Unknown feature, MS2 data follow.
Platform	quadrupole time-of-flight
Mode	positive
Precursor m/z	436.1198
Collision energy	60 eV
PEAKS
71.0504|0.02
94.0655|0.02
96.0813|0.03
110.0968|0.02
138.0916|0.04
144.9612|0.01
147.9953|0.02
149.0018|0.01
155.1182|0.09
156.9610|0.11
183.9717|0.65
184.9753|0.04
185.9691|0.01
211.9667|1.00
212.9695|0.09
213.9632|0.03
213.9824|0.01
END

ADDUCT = [M+H]+
PRECURSOR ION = C21H24Cl2N3O3+
FORMULA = C21H23Cl2N3O3
RDBE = 11
SMILES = CCCc1onc(-c2c(Cl)cccc2Cl)c1C(=O)N1CCC2(CC1)CNC(=O)C2
